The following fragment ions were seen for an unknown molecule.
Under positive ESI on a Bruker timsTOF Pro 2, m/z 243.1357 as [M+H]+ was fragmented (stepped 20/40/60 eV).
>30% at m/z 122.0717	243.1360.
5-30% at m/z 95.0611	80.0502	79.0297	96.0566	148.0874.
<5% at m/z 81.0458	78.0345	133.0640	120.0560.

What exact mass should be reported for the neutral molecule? 242.1280
What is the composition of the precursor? C12H15N6+
Fragmentation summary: 148.0874 C8H10N3+, 122.0717 C6H8N3+, 96.0566 C4H6N3+, 81.0458 C4H5N2+, 79.0297 C4H3N2+
How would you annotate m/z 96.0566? C4H6N3+
If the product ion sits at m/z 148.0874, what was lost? C4H5N3
Assigned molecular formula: C12H14N6
IHD? 9
What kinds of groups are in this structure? piperazine, pyrimidine
Identify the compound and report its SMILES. c1cnc(N2CCN(c3ccnnc3)CC2)nc1
Name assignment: 4-[4-(pyrimidin-2-yl)piperazin-1-yl]pyridazine
